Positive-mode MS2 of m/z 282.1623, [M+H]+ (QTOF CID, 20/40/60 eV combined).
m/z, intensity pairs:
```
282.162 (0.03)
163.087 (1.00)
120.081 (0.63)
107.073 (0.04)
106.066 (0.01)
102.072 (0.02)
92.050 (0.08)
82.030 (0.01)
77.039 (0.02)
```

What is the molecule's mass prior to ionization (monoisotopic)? 281.1540
Formula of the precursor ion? C14H21FN3O2+
Neutral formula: C14H20FN3O2
Unsaturation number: 6
Structure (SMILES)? Cc1ccc(CCNC(=O)N2CC(F)CC2CO)nc1
